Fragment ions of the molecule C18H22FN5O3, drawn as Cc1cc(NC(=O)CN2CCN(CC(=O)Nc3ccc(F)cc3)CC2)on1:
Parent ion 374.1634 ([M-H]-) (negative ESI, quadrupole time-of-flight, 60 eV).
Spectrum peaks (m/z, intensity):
220.0890=32 "C11H11FN3O-" | 167.0632=10 "C8H8FN2O-" | 150.0356=8 "C8H5FNO-" | 136.0204=6 "C7H3FNO-"
126.0670=12 "C5H8N3O-" | 110.0409=100 "C6H5FN-" | 109.0408=7 "C5H5N2O-" | 97.0405=7 "C4H5N2O-"
